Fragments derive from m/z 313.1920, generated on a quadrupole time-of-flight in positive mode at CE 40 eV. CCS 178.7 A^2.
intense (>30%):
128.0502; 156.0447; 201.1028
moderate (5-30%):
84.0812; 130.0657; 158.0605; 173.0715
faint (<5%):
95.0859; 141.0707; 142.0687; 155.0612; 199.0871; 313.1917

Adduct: [M+H]+
Based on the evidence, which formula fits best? C19H24N2O2
Q: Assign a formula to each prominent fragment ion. 201.1028 C12H13N2O+, 156.0447 C10H6NO+, 128.0502 C9H6N+
Calc. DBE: 9
Groups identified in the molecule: amide; benzene ring; pyridine
Molecule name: N-(2,2-dimethyloxan-4-yl)-N-ethylisoquinoline-4-carboxamide
Structure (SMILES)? CCN(C(=O)c1cncc2ccccc12)C1CCOC(C)(C)C1
